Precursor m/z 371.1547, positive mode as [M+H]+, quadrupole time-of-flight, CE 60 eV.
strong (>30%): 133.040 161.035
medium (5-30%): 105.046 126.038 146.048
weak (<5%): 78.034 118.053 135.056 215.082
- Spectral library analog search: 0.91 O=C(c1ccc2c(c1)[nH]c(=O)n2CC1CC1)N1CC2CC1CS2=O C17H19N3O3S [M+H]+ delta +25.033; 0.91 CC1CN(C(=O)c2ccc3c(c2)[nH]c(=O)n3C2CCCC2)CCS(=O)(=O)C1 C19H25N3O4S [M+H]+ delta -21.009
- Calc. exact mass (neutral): 370.1463
- Molecular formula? C19H22N4O2S
- Output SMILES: Cc1csc(CCN(C)C(=O)c2ccc3c(c2)[nH]c(=O)n3CC2CC2)n1
